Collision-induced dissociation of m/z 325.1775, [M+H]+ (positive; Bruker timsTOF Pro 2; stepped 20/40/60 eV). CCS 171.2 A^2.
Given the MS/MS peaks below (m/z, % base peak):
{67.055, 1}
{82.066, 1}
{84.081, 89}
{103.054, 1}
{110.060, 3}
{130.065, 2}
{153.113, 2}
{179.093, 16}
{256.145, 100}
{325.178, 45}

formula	C17H20N6O
rdbe	11
smiles	N#Cc1cccc(CCNC(=O)N2CCCC(n3cncn3)C2)c1
